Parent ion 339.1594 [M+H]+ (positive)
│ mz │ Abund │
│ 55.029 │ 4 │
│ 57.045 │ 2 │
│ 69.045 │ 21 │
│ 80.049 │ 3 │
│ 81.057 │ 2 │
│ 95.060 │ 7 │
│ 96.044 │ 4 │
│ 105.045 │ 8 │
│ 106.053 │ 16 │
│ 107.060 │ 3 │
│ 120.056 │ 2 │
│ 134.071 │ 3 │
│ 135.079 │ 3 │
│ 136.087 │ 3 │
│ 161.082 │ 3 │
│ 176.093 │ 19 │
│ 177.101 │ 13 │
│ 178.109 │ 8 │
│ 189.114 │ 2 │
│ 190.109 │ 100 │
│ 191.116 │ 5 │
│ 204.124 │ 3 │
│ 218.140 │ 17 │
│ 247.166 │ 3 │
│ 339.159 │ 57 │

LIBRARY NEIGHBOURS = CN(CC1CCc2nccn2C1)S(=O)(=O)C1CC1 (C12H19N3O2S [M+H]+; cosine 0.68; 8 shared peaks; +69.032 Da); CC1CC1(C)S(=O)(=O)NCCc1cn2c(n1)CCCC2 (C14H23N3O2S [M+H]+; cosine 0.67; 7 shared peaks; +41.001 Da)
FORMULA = C14H22N6O2S
FRAGMENTS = 218.140 C11H16N5+, 190.109 C9H12N5+, 178.109 C8H12N5+, 177.101 C8H11N5+, 176.093 C8H10N5+
GROUPS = sulfonamide; piperazine
SMILES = CCS(=O)(=O)N1CCN(c2nnc(-c3cccn3C)n2C)CC1
INSTRUMENT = Orbitrap ID-X, MSn scans merged into one pseudo-MS2
COLLISION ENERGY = stepped or merged NCE 20/40/45/60
